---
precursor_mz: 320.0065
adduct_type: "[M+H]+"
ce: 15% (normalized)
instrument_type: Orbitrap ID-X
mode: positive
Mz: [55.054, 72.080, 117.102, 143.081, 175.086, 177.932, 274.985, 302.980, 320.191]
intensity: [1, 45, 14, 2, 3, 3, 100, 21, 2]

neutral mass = 318.9990
formula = C10H14BrN3O2S
precursor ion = C10H15BrN3O2S+
rdbe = 5
smiles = CC(C)C(NC(=O)Nc1cscc1Br)C(N)=O
